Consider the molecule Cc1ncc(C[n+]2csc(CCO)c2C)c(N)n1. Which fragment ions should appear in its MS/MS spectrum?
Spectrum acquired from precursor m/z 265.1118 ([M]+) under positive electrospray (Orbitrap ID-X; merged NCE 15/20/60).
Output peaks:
strong (>30%): 81.0444 122.0713
medium (5-30%): 42.0337 144.0479
weak (<5%): 54.0336 80.0491 113.0291 126.0369 265.1133
